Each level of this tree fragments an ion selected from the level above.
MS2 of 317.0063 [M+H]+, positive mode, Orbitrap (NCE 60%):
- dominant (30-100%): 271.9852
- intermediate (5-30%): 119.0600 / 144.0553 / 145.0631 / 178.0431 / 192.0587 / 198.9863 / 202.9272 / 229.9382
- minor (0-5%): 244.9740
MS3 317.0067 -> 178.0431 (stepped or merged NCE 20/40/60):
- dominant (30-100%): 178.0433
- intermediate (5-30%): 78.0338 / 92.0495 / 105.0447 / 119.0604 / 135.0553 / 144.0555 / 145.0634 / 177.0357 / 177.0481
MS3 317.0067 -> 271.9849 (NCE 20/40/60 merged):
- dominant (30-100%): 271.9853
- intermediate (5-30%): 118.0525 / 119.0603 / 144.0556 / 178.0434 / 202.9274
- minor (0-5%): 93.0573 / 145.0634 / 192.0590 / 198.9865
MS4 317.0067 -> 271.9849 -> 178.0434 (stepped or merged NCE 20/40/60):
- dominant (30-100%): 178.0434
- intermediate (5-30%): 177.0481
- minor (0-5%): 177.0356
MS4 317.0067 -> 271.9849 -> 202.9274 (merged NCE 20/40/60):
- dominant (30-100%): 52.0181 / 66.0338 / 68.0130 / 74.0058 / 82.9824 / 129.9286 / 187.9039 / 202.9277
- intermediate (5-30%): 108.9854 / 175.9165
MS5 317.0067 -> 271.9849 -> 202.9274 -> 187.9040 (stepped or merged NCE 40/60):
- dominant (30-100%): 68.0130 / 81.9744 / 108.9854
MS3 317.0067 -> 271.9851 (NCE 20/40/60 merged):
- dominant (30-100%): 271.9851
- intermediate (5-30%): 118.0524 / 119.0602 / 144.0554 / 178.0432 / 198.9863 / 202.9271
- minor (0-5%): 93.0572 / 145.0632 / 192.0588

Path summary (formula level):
C10H14BrN4OS+ -(C2H6BrNO)-> C8H8N3S+
C10H14BrN4OS+ -(CH3NO)-> C9H11BrN3S+ -(CH3Br)-> C8H8N3S+
C10H14BrN4OS+ -(CH3NO)-> C9H11BrN3S+ -(C4H7N)-> C5H4BrN2S+ -(CH3)-> C4HBrN2S+
FORMULA	C10H13BrN4OS
SMILES	CSc1ncc(Br)c(N2CCCC2C(N)=O)n1
